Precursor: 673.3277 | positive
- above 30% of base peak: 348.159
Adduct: [2M+Na]+
Formula: C17H24FNO4
Fragments: 348.159 C17H24FNNaO4+
Instrument: Bruker timsTOF Pro 2
Collision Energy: 40 eV
Ccs: 244.2
